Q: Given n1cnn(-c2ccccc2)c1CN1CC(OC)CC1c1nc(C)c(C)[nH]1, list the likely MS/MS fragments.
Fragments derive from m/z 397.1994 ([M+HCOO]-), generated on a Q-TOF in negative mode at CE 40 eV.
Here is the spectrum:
92.0484	4
95.0621	14	C5H7N2-
117.0448	100	C7H5N2-
121.0778	4	C7H9N2-
147.0914	33	C9H11N2-
158.0727	26	C9H8N3-
161.0950	5
171.0673	4	C9H7N4-
172.0904	18
173.0780	6
174.1041	56	C10H12N3-
185.1071	4
188.0954	15	C9H10N5-
206.1303	31	C11H16N3O-
211.0989	10	C12H11N4-
212.0927	6	C11H10N5-
223.0996	8	C13H11N4-
226.1089	4	C12H12N5-
319.1686	19	C18H19N6-
351.1931	65	C19H23N6O-
